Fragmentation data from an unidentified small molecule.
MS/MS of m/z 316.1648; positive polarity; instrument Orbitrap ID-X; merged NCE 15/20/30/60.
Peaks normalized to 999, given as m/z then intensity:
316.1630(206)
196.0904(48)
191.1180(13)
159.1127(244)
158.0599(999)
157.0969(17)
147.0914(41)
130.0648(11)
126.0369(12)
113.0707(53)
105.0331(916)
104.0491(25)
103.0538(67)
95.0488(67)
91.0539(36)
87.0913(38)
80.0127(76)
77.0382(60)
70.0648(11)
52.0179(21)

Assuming [M+H]+, subtracting the adduct gives 316.1648 - 1.0073 = 315.1575 Da for the neutral.
How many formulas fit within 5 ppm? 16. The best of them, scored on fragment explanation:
C12H22ClN7O +0.3 ppm, 52%
C11H22N7O2P +0.8 ppm, 62%
C17H21N3O3 -2.4 ppm, 98%
C10H18FN9O2 +2.5 ppm, 62%
C10H21N9OS -4.6 ppm, 54%
Formula C17H21N3O3 matches the most product ion signal (-2.4 ppm, 9 rings plus double bonds).
Fragment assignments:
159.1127 C7H15N2O2+, loss of C10H7NO
158.0599 C10H8NO+, loss of C7H14N2O2
113.0707 C5H9N2O+, loss of C12H13NO2
80.0127 C4H2NO+, loss of C13H20N2O2
77.0382 C6H5+, loss of C11H17N3O3; phenyl
Fragment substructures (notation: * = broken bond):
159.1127 *N1CCN(C(=O)OCC)CC1
158.0599 *Cc1cnoc1-c1ccccc1
113.0707 *C(=O)N1CCN(*)CC1
80.0127 *Cc1cnoc1*
The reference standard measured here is ETHYL 4-[(5-PHENYL-1,2-OXAZOL-4-YL)METHYL]PIPERAZINE-1-CARBOXYLATE, C17H21N3O3, CCOC(=O)N1CCN(Cc2cnoc2-c2ccccc2)CC1.
